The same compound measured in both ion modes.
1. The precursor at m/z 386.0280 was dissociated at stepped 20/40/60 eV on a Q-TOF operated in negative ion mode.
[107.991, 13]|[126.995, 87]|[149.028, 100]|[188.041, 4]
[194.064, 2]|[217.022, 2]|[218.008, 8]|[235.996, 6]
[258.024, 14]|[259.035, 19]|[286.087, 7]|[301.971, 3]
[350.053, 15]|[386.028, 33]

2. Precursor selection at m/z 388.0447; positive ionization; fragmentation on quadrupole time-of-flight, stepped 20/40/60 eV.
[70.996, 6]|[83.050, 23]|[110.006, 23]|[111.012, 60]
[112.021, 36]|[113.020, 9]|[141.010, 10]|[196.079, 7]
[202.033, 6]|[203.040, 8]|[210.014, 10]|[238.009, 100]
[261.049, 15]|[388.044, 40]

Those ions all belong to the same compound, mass 387.0353 from 386.0280 as [M-H]-, 387.0374 from 388.0447 as [M+H]+.
Q: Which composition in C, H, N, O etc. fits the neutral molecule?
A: C16H18ClNO4S2
Q: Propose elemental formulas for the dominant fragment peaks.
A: from the [M-H]- precursor, 350.053 C16H16NO4S2-, 149.028 C5H9O3S-, 126.995 C6H4ClO-, 107.991 C5H2NS-
Q: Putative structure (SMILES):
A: O=S(=O)(Cc1csc(COc2ccc(Cl)cc2)n1)CC1CCOC1
